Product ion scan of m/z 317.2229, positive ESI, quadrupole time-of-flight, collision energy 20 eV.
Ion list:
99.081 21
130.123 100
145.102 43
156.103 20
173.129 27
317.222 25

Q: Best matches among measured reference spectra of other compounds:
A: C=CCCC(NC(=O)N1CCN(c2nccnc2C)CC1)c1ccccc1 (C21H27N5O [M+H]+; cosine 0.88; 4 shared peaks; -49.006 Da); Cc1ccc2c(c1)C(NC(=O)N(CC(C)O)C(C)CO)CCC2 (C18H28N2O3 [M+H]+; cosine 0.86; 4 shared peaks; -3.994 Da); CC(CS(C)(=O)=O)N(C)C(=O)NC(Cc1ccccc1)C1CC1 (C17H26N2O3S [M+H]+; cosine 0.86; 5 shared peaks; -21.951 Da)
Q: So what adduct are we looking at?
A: [M+H]+
Q: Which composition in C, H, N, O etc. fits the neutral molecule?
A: C19H28N2O2
Q: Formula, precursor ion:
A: C19H29N2O2+
Q: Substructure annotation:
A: urea, benzene ring
Q: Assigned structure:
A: CN(CC1CCOCC1)C(=O)NC1CCCCc2ccccc21
Q: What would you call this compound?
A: 3-methyl-3-[(oxan-4-yl)methyl]-1-{6,7,8,9-tetrahydro-5H-benzo[7]annulen-5-yl}urea
